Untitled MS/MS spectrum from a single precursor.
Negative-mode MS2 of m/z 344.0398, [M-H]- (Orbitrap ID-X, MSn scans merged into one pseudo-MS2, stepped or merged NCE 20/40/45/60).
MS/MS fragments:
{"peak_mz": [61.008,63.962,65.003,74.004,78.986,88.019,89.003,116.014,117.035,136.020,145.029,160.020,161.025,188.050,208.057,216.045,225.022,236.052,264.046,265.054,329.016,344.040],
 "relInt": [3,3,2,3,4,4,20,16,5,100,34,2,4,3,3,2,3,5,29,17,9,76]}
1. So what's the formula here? C17H12FNO4S
2. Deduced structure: c1c(C#N)cc(F)cc1Oc1ccc(S(C)(=O)=O)c2c1CCC2=O
